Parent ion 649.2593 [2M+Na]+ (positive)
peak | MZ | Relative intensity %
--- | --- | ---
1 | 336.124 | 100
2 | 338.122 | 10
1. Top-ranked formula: C15H23NO4S
2. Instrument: Bruker timsTOF Pro 2
3. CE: 40 eV
4. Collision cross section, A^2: 259.0
